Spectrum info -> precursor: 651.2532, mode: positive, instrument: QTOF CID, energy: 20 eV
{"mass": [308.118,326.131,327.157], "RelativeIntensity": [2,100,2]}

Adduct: [2M+H]+. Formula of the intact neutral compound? C18H16FN3O2.
